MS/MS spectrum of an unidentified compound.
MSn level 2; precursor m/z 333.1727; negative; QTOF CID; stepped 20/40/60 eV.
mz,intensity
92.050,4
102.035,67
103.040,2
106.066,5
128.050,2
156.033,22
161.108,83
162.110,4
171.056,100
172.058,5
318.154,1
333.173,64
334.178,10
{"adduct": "[M-H]-", "neutral_mass": "334.1794", "precursor_ion": "C20H21N4O-", "fragments": "171.056 C10H7N2O-; 161.108 C10H13N2-; 102.035 C7H4N-", "formula": "C20H22N4O", "rdbe": "12", "smiles": "CC(NC(=O)N1CCN(c2ccccc2)CC1)c1ccc(C#N)cc1"}
